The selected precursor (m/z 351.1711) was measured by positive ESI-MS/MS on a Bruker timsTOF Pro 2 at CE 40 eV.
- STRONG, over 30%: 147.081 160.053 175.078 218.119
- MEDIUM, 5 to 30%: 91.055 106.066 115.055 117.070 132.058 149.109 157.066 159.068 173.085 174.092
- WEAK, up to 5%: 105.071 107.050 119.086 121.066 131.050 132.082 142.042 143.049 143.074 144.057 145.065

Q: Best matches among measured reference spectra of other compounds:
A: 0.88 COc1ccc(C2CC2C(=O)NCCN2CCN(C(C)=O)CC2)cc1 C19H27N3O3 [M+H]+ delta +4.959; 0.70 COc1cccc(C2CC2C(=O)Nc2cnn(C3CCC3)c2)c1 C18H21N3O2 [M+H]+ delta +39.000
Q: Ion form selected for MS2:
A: [M+H]+
Q: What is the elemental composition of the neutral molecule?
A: C21H22N2O3
Q: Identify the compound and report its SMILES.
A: COc1ccc(C2CC2C(=O)N2CCNC(=O)C2c2ccccc2)cc1
